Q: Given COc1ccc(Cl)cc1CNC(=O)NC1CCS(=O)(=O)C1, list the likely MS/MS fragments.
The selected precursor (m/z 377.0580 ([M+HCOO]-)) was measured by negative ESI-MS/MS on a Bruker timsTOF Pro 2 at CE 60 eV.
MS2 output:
> 30 %: m/z 63.9641 78.9856
5–30 %: m/z 145.0451
≤ 5 %: m/z 112.9983 117.0207 134.0267
Ion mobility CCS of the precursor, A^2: 185.6
